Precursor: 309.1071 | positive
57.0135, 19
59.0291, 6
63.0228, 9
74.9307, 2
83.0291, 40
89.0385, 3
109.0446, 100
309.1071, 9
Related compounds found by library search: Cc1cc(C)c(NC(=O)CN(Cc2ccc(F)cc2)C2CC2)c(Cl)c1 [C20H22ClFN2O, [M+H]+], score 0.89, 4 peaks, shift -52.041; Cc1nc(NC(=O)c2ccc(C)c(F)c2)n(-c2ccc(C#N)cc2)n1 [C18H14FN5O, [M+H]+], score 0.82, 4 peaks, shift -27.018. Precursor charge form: [M+H]+. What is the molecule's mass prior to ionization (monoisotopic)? 308.0995. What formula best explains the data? C15H17FN2O2S. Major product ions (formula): 109.0446 C7H6F+; 89.0385 C7H5+. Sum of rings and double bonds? 8. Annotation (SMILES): C(Cc1ccc(S(N)(=O)=O)cc1)NCc1ccc(F)cc1. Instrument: Orbitrap ID-X, MSn scans merged into one pseudo-MS2. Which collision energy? merged NCE 20/30/40/60.
